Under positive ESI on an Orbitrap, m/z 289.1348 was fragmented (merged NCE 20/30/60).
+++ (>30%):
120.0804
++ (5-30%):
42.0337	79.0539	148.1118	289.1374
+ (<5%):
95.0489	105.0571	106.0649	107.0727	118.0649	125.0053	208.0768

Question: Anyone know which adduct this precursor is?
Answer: [M+H-H2O]+
Question: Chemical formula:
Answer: C16H19FN2O3
Question: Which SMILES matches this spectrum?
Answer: Cn1cccc1C(O)CCNC(=O)COc1ccccc1F
